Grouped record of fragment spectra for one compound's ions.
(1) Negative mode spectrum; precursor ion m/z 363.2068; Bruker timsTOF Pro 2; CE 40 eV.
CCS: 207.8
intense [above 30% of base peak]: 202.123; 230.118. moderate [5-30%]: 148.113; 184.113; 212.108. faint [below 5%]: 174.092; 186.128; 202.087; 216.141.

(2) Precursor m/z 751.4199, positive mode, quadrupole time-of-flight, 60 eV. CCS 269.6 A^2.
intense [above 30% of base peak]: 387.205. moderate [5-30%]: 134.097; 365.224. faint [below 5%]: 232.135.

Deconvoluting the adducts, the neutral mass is 364.2141 from 363.2068 as [M-H]-; 364.2153 from 751.4199 as [2M+Na]+.
{"formula": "C23H28N2O2", "fragments": "from the [2M+Na]+ precursor, 387.205 C23H28N2NaO2+; 134.097 C9H12N+", "smiles": "Cc1cccc(N2CC(C(=O)Nc3c(C)cccc3C(C)C)CC2=O)c1C", "name": "1-(2,3-dimethylphenyl)-N-[2-methyl-6-(propan-2-yl)phenyl]-5-oxopyrrolidine-3-carboxamide"}
